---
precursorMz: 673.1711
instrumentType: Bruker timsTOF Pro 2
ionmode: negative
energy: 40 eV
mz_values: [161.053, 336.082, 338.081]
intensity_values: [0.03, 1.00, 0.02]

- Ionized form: [2M-H]-
- Formula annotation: C15H16FN3O3S
